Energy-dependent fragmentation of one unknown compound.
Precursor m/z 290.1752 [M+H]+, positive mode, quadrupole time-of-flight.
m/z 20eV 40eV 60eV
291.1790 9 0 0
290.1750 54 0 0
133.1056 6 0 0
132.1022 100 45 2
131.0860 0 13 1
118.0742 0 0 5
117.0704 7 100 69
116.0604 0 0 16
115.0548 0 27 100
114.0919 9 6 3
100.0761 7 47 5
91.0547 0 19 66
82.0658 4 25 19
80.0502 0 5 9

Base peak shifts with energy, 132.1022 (C6H14NO2+) first, then 115.0548 (C9H7+) at the top of the ramp.
- Which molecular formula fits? C17H23NO3
- Propose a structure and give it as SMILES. C(=O)(CCC=Cc1ccccc1)N1CC(OC)CC1CO
